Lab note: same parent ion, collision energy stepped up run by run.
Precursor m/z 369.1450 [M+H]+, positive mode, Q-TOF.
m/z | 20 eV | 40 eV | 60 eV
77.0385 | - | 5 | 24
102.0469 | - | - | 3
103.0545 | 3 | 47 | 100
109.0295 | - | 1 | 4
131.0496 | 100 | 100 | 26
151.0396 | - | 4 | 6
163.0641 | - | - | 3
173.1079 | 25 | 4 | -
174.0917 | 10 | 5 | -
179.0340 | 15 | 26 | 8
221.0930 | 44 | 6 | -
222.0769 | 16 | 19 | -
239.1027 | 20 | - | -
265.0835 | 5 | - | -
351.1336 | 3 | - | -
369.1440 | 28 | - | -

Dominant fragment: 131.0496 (C9H7O+) at low energy, 103.0545 (C8H7+) at high energy.
- Give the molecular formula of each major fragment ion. 239.1027 C11H15N2O4+; 222.0769 C11H12NO4+; 221.0930 C11H13N2O3+; 179.0340 C9H7O4+; 173.1079 C11H13N2+; 131.0496 C9H7O+; 103.0545 C8H7+; 77.0385 C6H5+
- Molecular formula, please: C20H20N2O5
- Candidate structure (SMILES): O=C(O)COc1cccc(C(=O)N2CCNC(=O)CC2c2ccccc2)c1
- What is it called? 2-[3-(5-oxo-7-phenyl-1,4-diazepane-1-carbonyl)phenoxy]acetic acid
